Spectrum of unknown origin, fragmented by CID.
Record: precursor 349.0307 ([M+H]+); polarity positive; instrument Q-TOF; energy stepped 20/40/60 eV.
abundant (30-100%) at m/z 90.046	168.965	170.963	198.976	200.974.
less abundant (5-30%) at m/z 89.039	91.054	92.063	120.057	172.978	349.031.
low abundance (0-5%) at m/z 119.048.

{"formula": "C14H13BrN4O2", "smiles": "c1(OC)ccc(Br)cc1Cn1cnc2c(cnn2C)c1=O"}
